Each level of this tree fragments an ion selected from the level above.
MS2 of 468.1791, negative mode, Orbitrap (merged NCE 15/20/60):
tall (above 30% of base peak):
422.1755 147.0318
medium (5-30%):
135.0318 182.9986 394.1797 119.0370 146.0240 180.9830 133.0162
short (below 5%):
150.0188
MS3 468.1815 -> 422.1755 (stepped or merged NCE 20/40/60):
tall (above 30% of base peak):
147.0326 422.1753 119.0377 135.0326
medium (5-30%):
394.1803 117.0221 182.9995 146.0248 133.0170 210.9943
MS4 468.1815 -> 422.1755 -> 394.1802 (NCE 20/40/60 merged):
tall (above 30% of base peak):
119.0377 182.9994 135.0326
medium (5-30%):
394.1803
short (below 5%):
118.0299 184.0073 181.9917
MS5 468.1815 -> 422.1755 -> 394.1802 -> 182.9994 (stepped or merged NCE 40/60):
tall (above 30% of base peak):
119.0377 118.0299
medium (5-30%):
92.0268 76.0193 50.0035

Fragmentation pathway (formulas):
C21H30N3O7S- -(CH2O2)-> C20H28N3O5S- -(CO)-> C19H28N3O4S- -(C12H23N2O)-> C7H5NO3S-
- How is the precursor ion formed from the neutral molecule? [M+HCOO]-
- Candidate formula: C20H29N3O5S
- Report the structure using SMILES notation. CCCN(CCC)C(=O)C1CCN(S(=O)(=O)c2ccc3c(c2)NC(=O)CO3)CC1
